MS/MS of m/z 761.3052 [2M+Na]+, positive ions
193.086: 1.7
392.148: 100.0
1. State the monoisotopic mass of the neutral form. 369.1576
2. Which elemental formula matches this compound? C21H23NO5
3. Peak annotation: 392.148 C21H23NNaO5+
4. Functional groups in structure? ester; amide; methoxy; benzene ring
5. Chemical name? 2-(2,3-dihydro-1H-indol-1-yl)-2-oxoethyl 3-methoxy-4-(propan-2-yloxy)benzoate
6. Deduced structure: c12ccccc1N(C(=O)COC(=O)c1ccc(OC(C)C)c(OC)c1)CC2
7. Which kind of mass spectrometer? Bruker timsTOF Pro 2
8. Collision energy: 40 eV
9. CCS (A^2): 274.4
